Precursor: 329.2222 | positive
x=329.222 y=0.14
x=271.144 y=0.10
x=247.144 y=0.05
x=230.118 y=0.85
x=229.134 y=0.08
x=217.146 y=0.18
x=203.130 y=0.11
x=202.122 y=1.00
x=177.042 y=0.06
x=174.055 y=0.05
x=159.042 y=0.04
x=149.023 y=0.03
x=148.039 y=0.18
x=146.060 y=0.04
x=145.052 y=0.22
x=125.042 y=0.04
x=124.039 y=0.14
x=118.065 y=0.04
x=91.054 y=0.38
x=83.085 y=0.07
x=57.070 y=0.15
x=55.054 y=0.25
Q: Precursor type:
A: [M+H]+
Q: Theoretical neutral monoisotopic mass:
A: 328.2151
Q: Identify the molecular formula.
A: C20H28N2O2
Q: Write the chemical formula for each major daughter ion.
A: 230.118 C14H16NO2+, 202.122 C13H16NO+, 145.052 C9H7NO+, 91.054 C7H7+, 55.054 C4H7+
Q: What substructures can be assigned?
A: benzene ring
Q: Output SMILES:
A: CC(C)(C)C1COC(c2cccc(C3=NC(C(C)(C)C)CO3)c2)=N1
Q: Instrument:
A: Orbitrap ID-X
Q: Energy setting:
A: 60% (normalized)
